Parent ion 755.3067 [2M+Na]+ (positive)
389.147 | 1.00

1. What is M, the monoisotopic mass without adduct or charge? 366.1580
2. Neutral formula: C21H22N2O4
3. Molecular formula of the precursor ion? C42H44N4NaO8+
4. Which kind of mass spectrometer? Bruker timsTOF Pro 2
5. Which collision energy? 20 eV
6. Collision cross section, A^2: 261.7
